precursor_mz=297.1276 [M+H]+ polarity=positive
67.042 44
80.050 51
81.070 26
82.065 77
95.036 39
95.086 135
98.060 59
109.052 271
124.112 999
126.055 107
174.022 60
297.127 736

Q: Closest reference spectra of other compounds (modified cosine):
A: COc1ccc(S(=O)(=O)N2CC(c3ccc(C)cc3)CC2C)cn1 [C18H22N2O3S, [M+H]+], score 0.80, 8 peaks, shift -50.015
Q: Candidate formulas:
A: C12H14F2N6O (+2.1 ppm), C14H20N2O3S (+2.9 ppm), C6H16F4N6O3 (-5.7 ppm), C15H13FN6 (+5.9 ppm), C14H23ClF2S (+8.8 ppm); 32 CHNOPSFCl formulas within 10 ppm
Q: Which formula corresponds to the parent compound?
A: C14H20N2O3S
Q: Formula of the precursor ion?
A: C14H21N2O3S+
Q: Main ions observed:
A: 124.112 C8H14N+; 109.052 C6H7NO+; 95.086 C7H11+
Q: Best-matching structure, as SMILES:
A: COc1cncc(S(=O)(=O)N2CC3CCCCC3C2)c1
Q: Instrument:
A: Bruker timsTOF Pro 2
Q: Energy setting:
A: 20/40/60 eV combined
Q: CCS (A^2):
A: 171.6
